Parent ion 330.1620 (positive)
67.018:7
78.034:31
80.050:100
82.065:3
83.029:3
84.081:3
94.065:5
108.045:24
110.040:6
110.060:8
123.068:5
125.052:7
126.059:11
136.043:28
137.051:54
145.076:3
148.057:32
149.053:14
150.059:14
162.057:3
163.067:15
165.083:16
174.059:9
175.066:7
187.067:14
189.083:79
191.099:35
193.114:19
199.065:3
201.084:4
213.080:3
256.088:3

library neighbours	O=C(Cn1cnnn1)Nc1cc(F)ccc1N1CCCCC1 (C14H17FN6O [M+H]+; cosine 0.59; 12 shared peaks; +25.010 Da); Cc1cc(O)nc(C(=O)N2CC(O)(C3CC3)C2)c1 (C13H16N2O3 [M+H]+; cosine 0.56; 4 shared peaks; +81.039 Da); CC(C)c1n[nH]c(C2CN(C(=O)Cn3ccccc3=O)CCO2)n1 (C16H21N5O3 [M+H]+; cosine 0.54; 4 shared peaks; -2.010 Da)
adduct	[M+H]+
neutral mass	329.1540
candidate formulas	C18H20FN3O2 (+2.3 ppm), C10H24FN5O4S (+4.3 ppm), C13H18F3N7 (-8.7 ppm), C16H28NO2PS (-9.5 ppm); 43 CHNOPSFCl formulas within 10 ppm
formula	C18H20FN3O2
precursor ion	C18H21FN3O2+
smiles	Cn1ccc(C(=O)Nc2cc(F)ccc2N2CCCCC2)cc1=O
name	N-[5-fluoro-2-(piperidin-1-yl)phenyl]-1-methyl-2-oxo-1,2-dihydropyridine-4-carboxamide
instrument	Bruker timsTOF Pro 2
collision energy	60 eV
ccs	179.0
